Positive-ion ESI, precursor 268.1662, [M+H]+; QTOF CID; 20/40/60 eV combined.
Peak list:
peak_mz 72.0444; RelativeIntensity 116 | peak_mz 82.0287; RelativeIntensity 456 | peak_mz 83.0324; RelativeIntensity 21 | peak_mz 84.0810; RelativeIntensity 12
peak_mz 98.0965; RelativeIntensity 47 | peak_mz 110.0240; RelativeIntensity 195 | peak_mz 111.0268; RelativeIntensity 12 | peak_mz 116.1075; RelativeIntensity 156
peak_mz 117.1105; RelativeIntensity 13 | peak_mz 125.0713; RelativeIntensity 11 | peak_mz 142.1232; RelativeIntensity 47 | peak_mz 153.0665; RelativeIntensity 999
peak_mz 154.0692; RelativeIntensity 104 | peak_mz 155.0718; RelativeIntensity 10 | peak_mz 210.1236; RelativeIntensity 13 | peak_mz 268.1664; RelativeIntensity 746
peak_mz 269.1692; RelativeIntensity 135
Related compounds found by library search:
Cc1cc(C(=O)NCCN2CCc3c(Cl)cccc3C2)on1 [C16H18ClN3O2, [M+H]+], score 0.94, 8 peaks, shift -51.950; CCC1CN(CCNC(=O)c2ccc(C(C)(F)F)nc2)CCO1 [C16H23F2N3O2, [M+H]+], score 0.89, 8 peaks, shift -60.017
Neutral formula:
C13H21N3O3
MS2 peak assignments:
153.0665 C7H9N2O2+; 142.1232 C8H16NO+; 116.1075 C6H14NO+; 110.0240 C5H4NO2+; 98.0965 C6H12N+; 82.0287 C4H4NO+; 72.0444 C3H6NO+
Write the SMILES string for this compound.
Cc1cc(C(=O)NCCN2CC(C)OC(C)C2)on1
